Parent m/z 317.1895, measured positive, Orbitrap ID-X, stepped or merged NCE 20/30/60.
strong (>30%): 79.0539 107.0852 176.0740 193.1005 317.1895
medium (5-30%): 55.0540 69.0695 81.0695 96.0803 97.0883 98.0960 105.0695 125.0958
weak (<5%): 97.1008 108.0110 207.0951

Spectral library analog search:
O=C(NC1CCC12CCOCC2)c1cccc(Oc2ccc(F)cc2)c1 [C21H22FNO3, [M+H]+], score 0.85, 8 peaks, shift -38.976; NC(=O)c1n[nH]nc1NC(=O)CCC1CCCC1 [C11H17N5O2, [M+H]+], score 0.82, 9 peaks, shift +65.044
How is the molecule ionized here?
[M+H]+
Which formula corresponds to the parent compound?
C15H28N2O3S
In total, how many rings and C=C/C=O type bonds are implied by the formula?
3
List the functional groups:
amide, sulfonamide, piperidine
Output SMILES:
C1CCCC1CCC(=O)NCC1CCN(S(C)(=O)=O)CC1
